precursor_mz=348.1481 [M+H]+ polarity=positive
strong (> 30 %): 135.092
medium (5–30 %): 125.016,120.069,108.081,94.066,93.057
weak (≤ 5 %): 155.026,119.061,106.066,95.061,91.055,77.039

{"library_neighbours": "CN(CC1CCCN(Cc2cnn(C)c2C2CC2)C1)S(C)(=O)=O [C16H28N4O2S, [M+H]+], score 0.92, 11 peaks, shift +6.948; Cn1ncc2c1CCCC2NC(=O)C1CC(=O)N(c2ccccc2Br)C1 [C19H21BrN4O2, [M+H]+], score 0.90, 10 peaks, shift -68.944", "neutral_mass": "347.1401", "candidate_formulas": "C18H22ClN3O2 (+2.2 ppm), C17H27Cl2NO2 (-3.1 ppm), C13H20ClF2N7 (-8.2 ppm); 66 CHNOPSFCl formulas within 10 ppm", "formula": "C18H22ClN3O2", "precursor_ion": "C18H23ClN3O2+", "diagnostic_ions": "125.016 = chlorobenzyl; 91.055 = benzyl/tropylium; 77.039 = phenyl", "name": "2-(2-chloro-6-methoxyphenyl)-N-methyl-N-(1-methyl-4,5,6,7-tetrahydro-1H-indazol-4-yl)acetamide", "smiles": "COc1cccc(Cl)c1CC(=O)N(C)C1CCCc2c1cnn2C", "instrument": "Bruker timsTOF Pro 2", "collision_energy": "60 eV", "ccs": "261.6"}
